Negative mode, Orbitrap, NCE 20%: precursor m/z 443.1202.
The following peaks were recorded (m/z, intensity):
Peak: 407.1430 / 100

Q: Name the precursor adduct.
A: [M+Cl]-
Q: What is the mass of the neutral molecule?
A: 408.1508
Q: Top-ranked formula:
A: C23H24N2O3S
Q: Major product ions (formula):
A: 407.1430 C23H23N2O3S-
Q: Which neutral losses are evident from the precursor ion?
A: ClH (hydrogen chloride) to 407.1430
Q: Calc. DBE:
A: 13
Q: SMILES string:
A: CS(=O)(=O)c1cccc(NC(=O)N2CCC(c3cccc4ccccc34)CC2)c1
